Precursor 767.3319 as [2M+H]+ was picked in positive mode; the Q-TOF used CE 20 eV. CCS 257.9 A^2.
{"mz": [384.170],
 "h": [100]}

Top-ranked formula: C19H21F4N3O.
